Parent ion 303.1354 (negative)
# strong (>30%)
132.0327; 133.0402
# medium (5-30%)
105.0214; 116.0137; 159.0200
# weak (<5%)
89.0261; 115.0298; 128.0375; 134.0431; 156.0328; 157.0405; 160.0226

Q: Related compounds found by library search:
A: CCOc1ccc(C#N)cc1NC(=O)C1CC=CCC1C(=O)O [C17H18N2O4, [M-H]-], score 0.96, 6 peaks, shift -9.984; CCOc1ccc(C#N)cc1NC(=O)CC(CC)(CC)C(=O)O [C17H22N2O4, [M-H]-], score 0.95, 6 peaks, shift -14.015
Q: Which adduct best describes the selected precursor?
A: [M-H]-
Q: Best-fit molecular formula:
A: C16H20N2O4
Q: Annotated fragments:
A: 159.0200 C8H3N2O2-; 133.0402 C7H5N2O-; 132.0327 C7H4N2O-
Q: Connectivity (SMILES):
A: CCOc1ccc(C#N)cc1NC(=O)CC(C)(C)CC(=O)O
Q: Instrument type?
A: Bruker timsTOF Pro 2
Q: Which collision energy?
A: 60 eV
Q: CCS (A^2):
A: 172.3
